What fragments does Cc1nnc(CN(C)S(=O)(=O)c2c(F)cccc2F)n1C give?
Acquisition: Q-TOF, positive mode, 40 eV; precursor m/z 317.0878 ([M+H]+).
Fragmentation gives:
# Ion m/z;RA;annotation
98.072;13.7;C4H8N3+
110.072;71.9;C5H8N3+
111.079;100.0;
113.020;8.2;C6H3F2+
125.083;47.1;
129.015;15.9;
139.099;12.7;
176.982;61.9;C6H3F2O2S+
CCS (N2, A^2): 163.6
